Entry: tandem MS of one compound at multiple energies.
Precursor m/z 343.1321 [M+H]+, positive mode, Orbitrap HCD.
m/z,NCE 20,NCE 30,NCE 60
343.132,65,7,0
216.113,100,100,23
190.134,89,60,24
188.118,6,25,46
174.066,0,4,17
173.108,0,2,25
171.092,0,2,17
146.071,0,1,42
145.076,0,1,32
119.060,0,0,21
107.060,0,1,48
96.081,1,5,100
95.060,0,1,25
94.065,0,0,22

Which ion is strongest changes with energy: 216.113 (C12H14N3O+) at the low end, 96.081 (C6H10N+) at the high end.
Label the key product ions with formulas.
216.113 C12H14N3O+; 190.134 C11H16N3+; 188.118 C11H14N3+; 173.108 C11H13N2+; 171.092 C11H11N2+; 145.076 C9H9N2+; 119.060 C7H7N2+; 107.060 C6H7N2+
From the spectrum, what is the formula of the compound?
C18H19ClN4O
Top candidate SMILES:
O=C(Nc1ccccc1Cl)N1CCC2CN(c3ccccn3)CC21
